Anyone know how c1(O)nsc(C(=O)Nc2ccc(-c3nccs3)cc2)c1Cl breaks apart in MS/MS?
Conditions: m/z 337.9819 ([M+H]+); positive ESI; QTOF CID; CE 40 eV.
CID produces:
135.962 100.0% (C3H3ClNOS+)
203.028 42.4% (C10H7N2OS+)
178.033 41.2%
337.982 35.5% (C13H9ClN3O2S2+)
161.942 28.4% (C4HClNO2S+)
118.936 18.9% (C3ClOS+)
176.041 17.2% (C9H8N2S+)
175.033 7.7% (C9H7N2S+)
149.030 6.3%
150.037 6.2%
264.966 5.2%
92.957 4.8%
228.990 4.6%
320.956 3.7% (C13H6ClN2O2S2+)
160.022 3.4% (C9H6NS+)
100.994 2.6%
CCS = 177.4
